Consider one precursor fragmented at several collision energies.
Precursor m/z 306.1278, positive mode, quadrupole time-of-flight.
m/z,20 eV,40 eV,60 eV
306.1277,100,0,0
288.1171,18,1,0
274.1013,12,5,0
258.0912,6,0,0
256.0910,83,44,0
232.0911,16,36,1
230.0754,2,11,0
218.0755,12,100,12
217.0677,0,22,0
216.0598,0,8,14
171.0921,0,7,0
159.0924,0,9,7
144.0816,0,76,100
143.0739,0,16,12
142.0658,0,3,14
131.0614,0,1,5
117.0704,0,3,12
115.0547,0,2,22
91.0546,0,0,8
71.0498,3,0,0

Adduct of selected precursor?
[M+H]+
What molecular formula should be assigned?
C15H19N3O2S
Predicted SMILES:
COCC(O)CSc1n[nH]c(-c2ccc3c(c2)CCC3)n1
